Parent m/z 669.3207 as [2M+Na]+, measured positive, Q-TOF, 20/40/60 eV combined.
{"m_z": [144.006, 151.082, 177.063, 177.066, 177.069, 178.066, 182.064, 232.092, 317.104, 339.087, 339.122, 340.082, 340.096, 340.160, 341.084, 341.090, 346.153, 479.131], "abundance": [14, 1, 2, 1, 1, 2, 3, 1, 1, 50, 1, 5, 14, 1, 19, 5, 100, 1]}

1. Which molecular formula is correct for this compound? C16H22FN3O3
2. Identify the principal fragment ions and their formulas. 144.006 C6H3NNaO2+
3. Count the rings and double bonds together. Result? 7
4. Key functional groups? lactam; methoxy; urea; benzene ring; aryl fluoride
5. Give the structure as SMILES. COc1ccc(F)cc1C(C)NC(=O)NC1C(=O)NCCC1C
